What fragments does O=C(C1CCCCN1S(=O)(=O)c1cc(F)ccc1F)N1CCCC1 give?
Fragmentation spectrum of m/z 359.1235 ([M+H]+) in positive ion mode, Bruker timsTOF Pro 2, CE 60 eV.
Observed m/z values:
82.066 4
83.073 6
84.081 6
101.020 6
113.021 100
129.015 13
141.027 17
176.982 21
CCS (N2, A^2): 172.9
